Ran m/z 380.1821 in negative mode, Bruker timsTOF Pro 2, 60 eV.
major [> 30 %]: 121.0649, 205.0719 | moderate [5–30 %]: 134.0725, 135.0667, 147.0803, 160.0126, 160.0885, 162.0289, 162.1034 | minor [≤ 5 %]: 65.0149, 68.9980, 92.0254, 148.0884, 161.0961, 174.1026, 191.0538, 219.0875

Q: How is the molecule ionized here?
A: [M-H]-
Q: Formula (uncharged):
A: C17H22F3N7
Q: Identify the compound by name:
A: 2-[3-(5-cyclopropyl-1H-1,2,4-triazol-3-yl)piperidin-1-yl]-N,N-dimethyl-6-(trifluoromethyl)pyrimidin-4-amine
Q: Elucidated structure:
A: CN(C)c1cc(C(F)(F)F)nc(N2CCCC(c3n[nH]c(C4CC4)n3)C2)n1
